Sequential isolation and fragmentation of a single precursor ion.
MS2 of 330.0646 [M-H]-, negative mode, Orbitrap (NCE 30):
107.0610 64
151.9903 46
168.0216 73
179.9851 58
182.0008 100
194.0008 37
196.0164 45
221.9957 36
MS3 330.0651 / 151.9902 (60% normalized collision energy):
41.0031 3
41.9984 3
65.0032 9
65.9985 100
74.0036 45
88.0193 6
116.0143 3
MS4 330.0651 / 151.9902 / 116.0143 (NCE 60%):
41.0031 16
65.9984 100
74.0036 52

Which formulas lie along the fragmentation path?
C16H13ClN3O3-, minus C9H10N2O2 gives C7H3ClNO-, minus ClH gives C7H2NO-
{"formula": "C16H14ClN3O3", "smiles": "Cc1ccncc1NC(=O)CN1C(=O)COc2ccc(Cl)cc21"}
